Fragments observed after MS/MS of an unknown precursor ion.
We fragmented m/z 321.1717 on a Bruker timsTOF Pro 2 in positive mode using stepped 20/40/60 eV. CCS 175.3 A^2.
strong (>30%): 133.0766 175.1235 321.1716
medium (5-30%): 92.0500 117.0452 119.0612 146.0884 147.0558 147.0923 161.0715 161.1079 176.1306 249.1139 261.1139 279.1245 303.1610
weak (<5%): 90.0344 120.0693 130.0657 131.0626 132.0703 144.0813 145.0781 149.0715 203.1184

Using [M+H]+, the arithmetic 321.1717 - 1.0073 gives 320.1644 Da for M.
Filtering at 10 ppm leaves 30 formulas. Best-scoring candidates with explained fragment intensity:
C19H20N4O +2.2 ppm, 93%
C9H18F2N10O +3.5 ppm, 87%
C12H17FN10 +7.0 ppm, 82%
Most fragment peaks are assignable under C19H20N4O, so it is kept (+2.2 ppm, RDBE 12).
The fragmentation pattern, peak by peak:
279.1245 C16H15N4O+, loss of C3H6
249.1139 C15H13N4+, loss of C4H8O
176.1306 C11H16N2+, loss of C8H5N2O
175.1235 C11H15N2+, loss of C8H6N2O
161.1079 C10H13N2+, loss of C9H8N2O
133.0766 C8H9N2+, loss of C11H12N2O
117.0452 C7H5N2+, loss of C12H16N2O
ID: c12ccccc1N(C)CCC(C)N2C(=O)c1ccc(C#N)c(C)n1  FORMULA: C19H20N4O
